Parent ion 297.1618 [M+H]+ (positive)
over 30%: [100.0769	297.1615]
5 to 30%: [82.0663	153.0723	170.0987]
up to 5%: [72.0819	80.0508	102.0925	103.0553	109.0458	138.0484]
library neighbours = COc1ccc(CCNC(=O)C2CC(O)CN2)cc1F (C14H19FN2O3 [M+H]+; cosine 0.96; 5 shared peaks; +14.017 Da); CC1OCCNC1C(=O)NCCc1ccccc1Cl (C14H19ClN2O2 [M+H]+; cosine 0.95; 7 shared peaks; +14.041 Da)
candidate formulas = C15H21FN2O3 (+3.0 ppm), C10H22ClFN6O (+5.9 ppm), C10H24N4O4S (+9.1 ppm), C13H21ClN6 (+9.8 ppm); 25 CHNOPSFCl formulas within 10 ppm
formula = C15H21FN2O3
precursor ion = C15H22FN2O3+
smiles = O(C)c1ccc(CCNC(=O)C2NCCOC2C)cc1F
instrument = Bruker timsTOF Pro 2
collision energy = 20/40/60 eV combined
ccs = 161.2
